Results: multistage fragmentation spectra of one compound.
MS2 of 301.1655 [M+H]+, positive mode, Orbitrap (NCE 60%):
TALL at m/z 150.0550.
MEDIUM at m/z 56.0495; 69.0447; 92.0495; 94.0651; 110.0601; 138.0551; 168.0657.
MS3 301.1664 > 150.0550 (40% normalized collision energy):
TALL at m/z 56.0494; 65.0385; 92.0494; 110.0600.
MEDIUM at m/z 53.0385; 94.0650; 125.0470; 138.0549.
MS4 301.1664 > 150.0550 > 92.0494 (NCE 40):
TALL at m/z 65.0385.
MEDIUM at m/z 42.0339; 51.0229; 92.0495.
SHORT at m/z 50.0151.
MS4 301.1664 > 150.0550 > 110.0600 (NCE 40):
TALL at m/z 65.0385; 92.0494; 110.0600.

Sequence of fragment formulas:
C16H21N4O2+ -(C8H13N3)-> C8H8NO2+ -(C2H2O2)-> C6H6N+
C16H21N4O2+ -(C8H13N3)-> C8H8NO2+ -(C2O)-> C6H8NO+
1. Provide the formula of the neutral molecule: C16H20N4O2
2. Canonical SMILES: n1c(C)ccc(C(=O)N2CCC(n3ccnc3)CC2)c1OC
